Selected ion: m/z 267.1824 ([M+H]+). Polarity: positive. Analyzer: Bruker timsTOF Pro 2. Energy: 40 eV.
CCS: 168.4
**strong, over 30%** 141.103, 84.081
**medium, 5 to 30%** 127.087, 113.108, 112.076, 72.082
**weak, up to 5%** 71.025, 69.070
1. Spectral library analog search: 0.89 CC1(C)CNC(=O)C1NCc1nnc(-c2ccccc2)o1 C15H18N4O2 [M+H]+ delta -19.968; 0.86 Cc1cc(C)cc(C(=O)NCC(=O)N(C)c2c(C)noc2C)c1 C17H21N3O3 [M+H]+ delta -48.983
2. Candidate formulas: C13H22N4O2 (+3.2 ppm), C8H23ClN8 (+6.4 ppm), C12H26O6 (+8.2 ppm); 7 CHNOPSFCl formulas within 10 ppm
3. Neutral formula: C13H22N4O2
4. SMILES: CC(C)(C)c1nnc(CNC2C(=O)NCC2(C)C)o1
